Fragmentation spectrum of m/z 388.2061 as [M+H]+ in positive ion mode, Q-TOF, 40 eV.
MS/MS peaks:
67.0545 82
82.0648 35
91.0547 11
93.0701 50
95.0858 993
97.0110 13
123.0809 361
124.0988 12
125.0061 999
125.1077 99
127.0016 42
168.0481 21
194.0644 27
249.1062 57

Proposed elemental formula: C21H29N3O2S
Groups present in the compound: amide; tertiary amine; piperazine; thiophene
Top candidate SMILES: Cc1ccc(C(=O)N2CCN(C3CN(C(=O)C45CCCCC4C5)C3)CC2)s1
